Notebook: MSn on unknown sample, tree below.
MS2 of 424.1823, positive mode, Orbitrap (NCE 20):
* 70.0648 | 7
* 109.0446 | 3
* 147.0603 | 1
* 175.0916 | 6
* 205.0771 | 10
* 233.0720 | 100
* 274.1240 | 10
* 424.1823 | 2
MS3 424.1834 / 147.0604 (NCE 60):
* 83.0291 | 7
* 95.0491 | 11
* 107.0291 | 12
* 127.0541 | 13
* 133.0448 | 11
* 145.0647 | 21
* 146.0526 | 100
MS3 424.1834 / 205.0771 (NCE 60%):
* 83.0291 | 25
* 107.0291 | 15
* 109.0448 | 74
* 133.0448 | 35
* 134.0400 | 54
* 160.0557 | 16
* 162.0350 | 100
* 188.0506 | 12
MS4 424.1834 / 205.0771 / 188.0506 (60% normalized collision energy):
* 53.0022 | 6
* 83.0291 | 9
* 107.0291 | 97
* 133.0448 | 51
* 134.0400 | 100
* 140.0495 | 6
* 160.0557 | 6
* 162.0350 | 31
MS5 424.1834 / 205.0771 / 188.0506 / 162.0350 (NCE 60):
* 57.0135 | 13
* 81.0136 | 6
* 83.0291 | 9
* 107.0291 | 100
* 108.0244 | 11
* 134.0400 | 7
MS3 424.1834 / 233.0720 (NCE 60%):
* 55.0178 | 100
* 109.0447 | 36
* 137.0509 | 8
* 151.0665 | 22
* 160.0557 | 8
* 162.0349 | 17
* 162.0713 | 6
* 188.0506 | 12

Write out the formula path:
C24H24F2N3O2+, minus C14H16FN3O2 gives C10H8F+
C24H24F2N3O2+, minus C13H14FNO gives C11H10FN2O+, minus H3N gives C11H7FNO+, minus C2H2 gives C9H5FNO+
C24H24F2N3O2+, minus C12H14FN gives C12H10FN2O2+
Q: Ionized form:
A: [M+H-H2O]+
Q: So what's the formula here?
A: C24H25F2N3O3
Q: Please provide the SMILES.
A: Cc1cc(-c2noc(CCC(=O)N3CCCC3CC(O)c3ccc(F)cc3)n2)ccc1F
